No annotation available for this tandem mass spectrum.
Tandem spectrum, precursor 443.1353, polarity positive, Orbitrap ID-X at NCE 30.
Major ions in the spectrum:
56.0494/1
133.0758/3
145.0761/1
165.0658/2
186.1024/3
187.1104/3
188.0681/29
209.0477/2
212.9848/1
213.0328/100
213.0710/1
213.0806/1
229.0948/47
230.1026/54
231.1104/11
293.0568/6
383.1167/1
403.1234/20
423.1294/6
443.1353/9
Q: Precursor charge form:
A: [M+H]+
Q: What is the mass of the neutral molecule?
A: 442.1286
Q: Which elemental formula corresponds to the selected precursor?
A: C19H22F3N4O3S+
Q: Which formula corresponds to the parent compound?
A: C19H21F3N4O3S
Q: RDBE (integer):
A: 10
Q: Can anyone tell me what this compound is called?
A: 8-({4-[3-(TRIFLUOROMETHYL)PHENYL]PIPERAZIN-1-YL}SULFONYL)-1H,2H,3H,4H,5H-PYRROLO[1,2-A][1,4]DIAZEPIN-1-ONE
Q: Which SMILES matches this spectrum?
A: O=C1NCCCn2cc(S(=O)(=O)N3CCN(c4cccc(C(F)(F)F)c4)CC3)cc21
